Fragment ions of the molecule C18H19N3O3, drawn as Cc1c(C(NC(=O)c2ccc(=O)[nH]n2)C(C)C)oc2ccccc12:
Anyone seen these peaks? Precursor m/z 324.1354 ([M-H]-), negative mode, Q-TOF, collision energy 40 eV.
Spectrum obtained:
324.1336 4 C18H18N3O3-
281.0812 23 C15H11N3O3-
204.0799 2
133.0663 4 C9H9O-
122.0122 24 C5H2N2O2-
108.0089 19 C5H2NO2-
95.0251 100 C4H3N2O-
94.0170 17 C4H2N2O-
65.0142 3 C3HN2-
Ion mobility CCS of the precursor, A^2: 189.0
